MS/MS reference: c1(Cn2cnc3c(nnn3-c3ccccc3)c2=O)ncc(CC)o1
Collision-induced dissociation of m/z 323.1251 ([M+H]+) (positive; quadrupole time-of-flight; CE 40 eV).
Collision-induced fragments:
Mz 67.0427; rel 62 | Mz 68.0499; rel 80 | Mz 80.0494; rel 46 | Mz 82.0655; rel 201 | Mz 83.0491; rel 24
Mz 93.0551; rel 30 | Mz 110.0602; rel 1000 | Mz 117.0697; rel 28 | Mz 136.0367; rel 31 | Mz 141.0455; rel 26
Mz 174.0686; rel 25
CCS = 249.0
